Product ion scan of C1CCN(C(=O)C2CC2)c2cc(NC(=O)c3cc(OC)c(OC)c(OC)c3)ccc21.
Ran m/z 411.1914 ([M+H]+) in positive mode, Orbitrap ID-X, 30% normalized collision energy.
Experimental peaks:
MZ = [195.065, 243.113, 411.192, 343.166, 154.062, 169.086, 393.182, 175.086, 187.087]
rel_int = [100, 79, 53, 35, 31, 29, 18, 8, 5]
